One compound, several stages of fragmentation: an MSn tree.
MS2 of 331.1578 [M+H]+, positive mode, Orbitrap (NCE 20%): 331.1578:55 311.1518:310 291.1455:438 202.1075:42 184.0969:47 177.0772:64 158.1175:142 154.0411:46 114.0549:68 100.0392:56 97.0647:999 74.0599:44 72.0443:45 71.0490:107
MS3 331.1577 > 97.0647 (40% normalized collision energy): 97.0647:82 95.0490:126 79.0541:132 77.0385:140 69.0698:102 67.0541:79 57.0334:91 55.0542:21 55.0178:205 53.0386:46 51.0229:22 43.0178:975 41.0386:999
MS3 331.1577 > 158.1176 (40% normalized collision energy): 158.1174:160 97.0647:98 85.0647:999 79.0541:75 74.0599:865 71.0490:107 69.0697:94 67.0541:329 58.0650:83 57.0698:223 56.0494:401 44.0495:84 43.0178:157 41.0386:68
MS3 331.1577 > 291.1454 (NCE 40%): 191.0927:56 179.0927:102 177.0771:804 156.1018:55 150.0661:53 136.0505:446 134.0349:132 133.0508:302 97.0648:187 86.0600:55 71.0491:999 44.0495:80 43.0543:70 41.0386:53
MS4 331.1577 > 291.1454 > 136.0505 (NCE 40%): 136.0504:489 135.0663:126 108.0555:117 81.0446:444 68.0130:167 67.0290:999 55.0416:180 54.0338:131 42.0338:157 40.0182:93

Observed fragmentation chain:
C14H21F2N4O3+ -(C8H12F2N4O2)-> C6H9O+
C14H21F2N4O3+ -(C6H5F2N3O)-> C8H16NO2+
C14H21F2N4O3+ -(F2H2)-> C14H19N4O3+ -(C8H13NO2)-> C6H6N3O+
formula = C14H20F2N4O3
smiles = O1CCN(C(=O)Nc2cnn(C)c2C(F)F)CC1C1CCCO1
